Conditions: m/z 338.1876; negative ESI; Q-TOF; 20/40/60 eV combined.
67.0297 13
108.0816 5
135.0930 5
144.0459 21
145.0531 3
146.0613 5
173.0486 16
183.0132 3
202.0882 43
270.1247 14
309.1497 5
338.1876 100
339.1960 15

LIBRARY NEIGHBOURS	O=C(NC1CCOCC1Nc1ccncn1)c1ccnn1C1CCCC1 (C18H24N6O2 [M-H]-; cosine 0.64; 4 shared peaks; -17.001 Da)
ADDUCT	[M-H]-
FORMULA	C20H25N3O2
SMILES	CCOc1ccc(C2CC2NC(=O)c2ccnn2C2CCCC2)cc1
NAME	1-cyclopentyl-N-[(1R,2S)-2-(4-ethoxyphenyl)cyclopropyl]-1H-pyrazole-5-carboxamide
